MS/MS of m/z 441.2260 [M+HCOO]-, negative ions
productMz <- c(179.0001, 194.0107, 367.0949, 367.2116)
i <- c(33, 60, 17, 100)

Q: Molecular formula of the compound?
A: C21H28N6O2
Q: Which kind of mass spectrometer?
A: Orbitrap ID-X
Q: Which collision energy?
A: NCE 20
